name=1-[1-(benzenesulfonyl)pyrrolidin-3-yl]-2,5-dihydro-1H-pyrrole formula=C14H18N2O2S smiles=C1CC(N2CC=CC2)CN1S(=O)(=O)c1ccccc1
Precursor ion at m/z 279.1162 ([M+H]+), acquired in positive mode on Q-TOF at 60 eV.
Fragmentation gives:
intense (above 30% of base peak) | 77.0392 [C6H5+]
moderate (5-30%) | 68.0502 [C4H6N+]; 80.0501 [C5H6N+]; 92.0499 [C6H6N+]; 93.0575 [C6H7N+]; 94.0654 [C6H8N+]
faint (below 5%) | 82.0656 [C5H8N+]; 108.0813 [C7H10N+]; 109.0761 [C6H9N2+]
